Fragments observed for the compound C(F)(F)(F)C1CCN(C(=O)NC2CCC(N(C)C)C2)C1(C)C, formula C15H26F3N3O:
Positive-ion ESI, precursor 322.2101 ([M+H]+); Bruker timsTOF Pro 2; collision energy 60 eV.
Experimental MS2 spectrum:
82.0656	47 C5H8N+
83.0731	50 C5H9N+
91.0361	28 C4H5F2+
91.0546	36
109.0453	71
111.0610	89 C7H8F+
112.1126	44 C7H14N+
128.0877	191 C7H11FN+
131.0673	25 C7H9F2+
132.0625	173 C6H8F2N+
152.0689	1000 C6H9F3N+
155.1186	57 C8H15N2O+
Collision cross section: 172.2
